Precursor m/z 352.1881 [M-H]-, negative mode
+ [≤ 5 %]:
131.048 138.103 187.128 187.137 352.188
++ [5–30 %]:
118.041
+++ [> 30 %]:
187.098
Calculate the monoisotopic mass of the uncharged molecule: 353.1964. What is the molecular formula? C18H23N7O. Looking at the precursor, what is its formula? C18H22N7O-. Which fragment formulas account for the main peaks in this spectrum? 187.098 C10H11N4-, 138.103 C7H12N3-, 118.041 C6H4N3-. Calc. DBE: 11. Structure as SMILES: CCCc1cc(NC(=O)N2CCN(c3ccc(C#N)cn3)CC2)n(C)n1. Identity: 4-(5-cyanopyridin-2-yl)-N-(1-methyl-3-propyl-1H-pyrazol-5-yl)piperazine-1-carboxamide. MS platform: Orbitrap ID-X. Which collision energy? NCE 30.
